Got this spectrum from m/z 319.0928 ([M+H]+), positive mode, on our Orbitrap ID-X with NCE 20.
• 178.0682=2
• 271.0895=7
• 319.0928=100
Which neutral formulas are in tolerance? C16H18N2OS2 (-1.7 ppm), C8H11F5N6O2 (-2.6 ppm), C16H10N6O2 (-3.1 ppm); 38 CHNOPSFCl formulas within 5 ppm. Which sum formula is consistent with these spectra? C16H18N2OS2. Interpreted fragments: 271.0895 C15H15N2OS+. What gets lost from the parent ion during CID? CH4S (methanethiol) to 271.0895. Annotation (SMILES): CSc1nc2c(c(=O)n1-c1cc(C)cc(C)c1)SC(C)C2.
